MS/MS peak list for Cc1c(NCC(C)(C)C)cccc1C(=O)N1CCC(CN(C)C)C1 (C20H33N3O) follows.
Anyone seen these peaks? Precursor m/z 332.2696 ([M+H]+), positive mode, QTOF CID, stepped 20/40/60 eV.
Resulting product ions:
+++ 30-100%:
204.1394 [C13H18NO+]	332.2712 [C20H34N3O+]
++ 5-30%:
106.0657 [C7H8N+]	108.0815 [C7H10N+]	120.0818 [C8H10N+]	176.1443 [C12H18N+]
+ 0-5%:
146.0973 [C10H12N+]	161.1206 [C11H15N+]
CCS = 191.7
